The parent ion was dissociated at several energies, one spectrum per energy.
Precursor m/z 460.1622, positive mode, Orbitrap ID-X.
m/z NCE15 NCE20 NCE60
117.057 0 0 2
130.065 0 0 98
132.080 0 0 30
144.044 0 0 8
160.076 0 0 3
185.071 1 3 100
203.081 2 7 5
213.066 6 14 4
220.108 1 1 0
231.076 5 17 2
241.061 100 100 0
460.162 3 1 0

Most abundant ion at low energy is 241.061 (C13H9N2O3+); at high energy it is 185.071 (C11H9N2O+).
Question: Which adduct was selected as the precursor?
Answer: [M+H]+
Question: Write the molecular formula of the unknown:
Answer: C24H21N5O5
Question: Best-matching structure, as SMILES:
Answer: CC1(c2cccc(CNC(=O)CN3C(=O)Cn4c(cc5ccccc54)C3=O)c2)NC(=O)NC1=O
